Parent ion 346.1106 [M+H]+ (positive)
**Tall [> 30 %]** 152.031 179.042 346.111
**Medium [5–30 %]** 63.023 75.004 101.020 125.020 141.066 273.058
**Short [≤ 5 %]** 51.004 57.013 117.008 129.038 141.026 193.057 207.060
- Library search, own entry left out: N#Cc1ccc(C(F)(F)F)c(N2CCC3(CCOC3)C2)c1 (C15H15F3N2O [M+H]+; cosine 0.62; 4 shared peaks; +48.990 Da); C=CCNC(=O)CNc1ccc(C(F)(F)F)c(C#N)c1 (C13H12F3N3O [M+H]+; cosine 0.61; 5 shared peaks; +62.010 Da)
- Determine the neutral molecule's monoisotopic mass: 345.1037
- Formula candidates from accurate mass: C9H21FN5O4PS (-0.8 ppm), C16H13F2N5O2 (-1.2 ppm), C13H22F3NO2S2 (-3.1 ppm), C19H20FNS2 (+3.5 ppm), C9H18F3N7S2 (+4.6 ppm); 38 CHNOPSFCl formulas within 5 ppm
- Provide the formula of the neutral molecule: C16H13F2N5O2
- The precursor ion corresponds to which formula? C16H14F2N5O2+
- Can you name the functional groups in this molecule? ester; methoxy; aniline nitrogen; benzene ring; pyrazole; pyrimidine; aryl fluoride
- Canonical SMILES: COC(=O)c1cnn(-c2cc(Nc3c(F)cccc3F)ncn2)c1C
- MS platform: Orbitrap ID-X, MSn scans merged into one pseudo-MS2
- Which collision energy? NCE 20/40/60 merged
